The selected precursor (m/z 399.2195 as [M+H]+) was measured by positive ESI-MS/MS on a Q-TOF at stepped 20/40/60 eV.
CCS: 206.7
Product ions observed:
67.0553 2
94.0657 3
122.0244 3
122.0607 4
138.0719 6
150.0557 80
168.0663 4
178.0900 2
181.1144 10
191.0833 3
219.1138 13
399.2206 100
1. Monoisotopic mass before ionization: 398.2118
2. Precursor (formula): C22H28FN4O2+
3. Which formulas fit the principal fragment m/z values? 219.1138 C12H15N2O2+; 181.1144 C10H14FN2+; 150.0557 C8H8NO2+
4. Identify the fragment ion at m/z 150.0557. C8H8NO2+
5. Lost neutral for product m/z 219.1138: C10H13FN2
6. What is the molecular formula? C22H27FN4O2
7. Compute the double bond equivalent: 11
8. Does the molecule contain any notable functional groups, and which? amide; tertiary amine; aniline nitrogen; benzene ring; piperazine; aryl fluoride
9. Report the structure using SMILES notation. c1(C(=O)NC2(CN3CCN(c4ccc(F)cc4)CC3)CC2)coc(C2CCC2)n1
